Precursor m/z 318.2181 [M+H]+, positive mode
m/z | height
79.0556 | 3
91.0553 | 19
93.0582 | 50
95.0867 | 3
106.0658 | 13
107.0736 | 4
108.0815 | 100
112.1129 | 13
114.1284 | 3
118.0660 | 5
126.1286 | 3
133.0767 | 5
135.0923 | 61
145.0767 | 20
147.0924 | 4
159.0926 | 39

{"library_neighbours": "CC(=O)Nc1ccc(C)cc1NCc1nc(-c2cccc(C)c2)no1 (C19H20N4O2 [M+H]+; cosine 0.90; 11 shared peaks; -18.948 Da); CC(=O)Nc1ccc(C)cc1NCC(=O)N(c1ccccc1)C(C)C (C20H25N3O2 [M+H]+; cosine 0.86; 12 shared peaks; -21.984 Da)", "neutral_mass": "317.2103", "formula": "C18H27N3O2", "name": "N-(2-{[2-(2,6-dimethylpiperidin-1-yl)-2-oxoethyl]amino}-4-methylphenyl)acetamide", "smiles": "CC(=O)Nc1ccc(C)cc1NCC(=O)N1C(C)CCCC1C", "instrument": "Bruker timsTOF Pro 2", "collision_energy": "60 eV", "ccs": "181.5"}
